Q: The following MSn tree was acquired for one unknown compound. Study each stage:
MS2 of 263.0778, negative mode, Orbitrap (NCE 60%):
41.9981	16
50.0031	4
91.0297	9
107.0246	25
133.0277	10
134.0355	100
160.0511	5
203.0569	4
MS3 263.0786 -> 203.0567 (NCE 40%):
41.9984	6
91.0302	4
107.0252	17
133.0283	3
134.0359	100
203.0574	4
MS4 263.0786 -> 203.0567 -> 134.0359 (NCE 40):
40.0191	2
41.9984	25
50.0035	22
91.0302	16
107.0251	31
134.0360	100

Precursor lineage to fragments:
C11H11N4O4- -(C2H4O2)-> C9H7N4O2- -(C3H3NO)-> C6H4N3O-
Q: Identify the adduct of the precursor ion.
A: [M-H]-
Q: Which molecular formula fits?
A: C11H12N4O4
Q: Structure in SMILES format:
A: COC(=O)C(C)NC(=O)c1ccc2[nH]c(=O)[nH]c2n1
